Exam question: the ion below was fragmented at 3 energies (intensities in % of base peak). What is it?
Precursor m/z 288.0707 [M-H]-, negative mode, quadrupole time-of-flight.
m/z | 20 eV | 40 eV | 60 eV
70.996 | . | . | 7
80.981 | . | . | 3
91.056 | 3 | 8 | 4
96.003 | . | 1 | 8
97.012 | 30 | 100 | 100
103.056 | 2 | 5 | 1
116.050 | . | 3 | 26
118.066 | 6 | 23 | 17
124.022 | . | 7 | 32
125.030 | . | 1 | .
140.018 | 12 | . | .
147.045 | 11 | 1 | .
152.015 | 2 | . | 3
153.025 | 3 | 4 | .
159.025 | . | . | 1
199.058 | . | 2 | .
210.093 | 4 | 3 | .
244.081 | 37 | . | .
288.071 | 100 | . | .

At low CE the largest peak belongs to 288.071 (C15H14NO3S-); by high CE, 97.012 (C5H5S-) is largest.
Formula	C15H15NO3S
Smiles	Cc1cscc1C(=O)NC(Cc1ccccc1)C(=O)O
